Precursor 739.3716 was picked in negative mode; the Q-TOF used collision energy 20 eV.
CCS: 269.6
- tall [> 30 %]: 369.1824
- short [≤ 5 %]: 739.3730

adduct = [2M-H]-
formula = C21H26N2O4
fragments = 369.1824 C21H25N2O4-
